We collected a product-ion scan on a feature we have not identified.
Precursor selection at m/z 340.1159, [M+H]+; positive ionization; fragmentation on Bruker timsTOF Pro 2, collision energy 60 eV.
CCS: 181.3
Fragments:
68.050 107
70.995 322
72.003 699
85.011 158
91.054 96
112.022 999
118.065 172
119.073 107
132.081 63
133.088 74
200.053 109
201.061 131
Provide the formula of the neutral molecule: C15H21N3O2S2. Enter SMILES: Cc1csc(CN(C)S(=O)(=O)c2ccc(C)c(N(C)C)c2)n1.
